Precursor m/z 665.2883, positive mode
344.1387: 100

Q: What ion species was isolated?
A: [2M+Na]+
Q: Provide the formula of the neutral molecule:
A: C16H20FN3O3
Q: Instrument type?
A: Bruker timsTOF Pro 2
Q: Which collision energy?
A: 20 eV
Q: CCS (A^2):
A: 248.9
